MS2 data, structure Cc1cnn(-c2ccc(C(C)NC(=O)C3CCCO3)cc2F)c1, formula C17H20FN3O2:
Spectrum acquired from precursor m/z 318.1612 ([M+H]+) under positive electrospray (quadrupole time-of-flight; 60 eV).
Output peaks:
148.0566 100 C9H7FN+
161.0645 100 C10H8FN+
203.0983 77 C12H12FN2+
101.0394 70
115.0550 64
122.0536 47 C8H7F+
105.0705 44
162.0720 43 C10H9FN+
109.0456 42 C7H6F+
128.0501 41
168.0694 38
188.0749 38 C11H9FN2+
129.0696 37
176.0828 36
121.0458 35 C8H6F+
156.0806 31
